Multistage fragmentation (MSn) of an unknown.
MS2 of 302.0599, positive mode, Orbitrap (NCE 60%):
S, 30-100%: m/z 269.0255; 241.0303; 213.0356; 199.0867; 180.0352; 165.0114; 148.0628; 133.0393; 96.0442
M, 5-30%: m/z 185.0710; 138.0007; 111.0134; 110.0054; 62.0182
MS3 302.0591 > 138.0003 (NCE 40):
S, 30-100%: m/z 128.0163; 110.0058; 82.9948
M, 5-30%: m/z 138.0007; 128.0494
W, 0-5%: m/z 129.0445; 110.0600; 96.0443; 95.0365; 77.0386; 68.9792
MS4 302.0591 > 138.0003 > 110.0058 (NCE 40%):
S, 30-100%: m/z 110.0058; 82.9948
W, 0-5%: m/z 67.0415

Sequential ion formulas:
C14H12N3O3S+ -(C8H8N2O2)-> C6H4NOS+ -(CO)-> C5H4NS+
What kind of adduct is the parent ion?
[M+H]+
Molecular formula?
C14H11N3O3S
Enter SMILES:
COc1ccc2nc(Sc3ncccc3C(=O)O)[nH]c2c1
